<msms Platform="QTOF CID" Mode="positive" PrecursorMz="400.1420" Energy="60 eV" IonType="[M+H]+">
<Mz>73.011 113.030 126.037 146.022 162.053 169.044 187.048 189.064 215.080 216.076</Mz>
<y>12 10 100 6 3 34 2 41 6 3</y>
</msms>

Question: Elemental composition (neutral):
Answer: C17H20F3N5OS
Question: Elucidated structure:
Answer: Cc1cnc(CCNC(=O)N2CCN(c3ccc(C(F)(F)F)cn3)CC2)s1
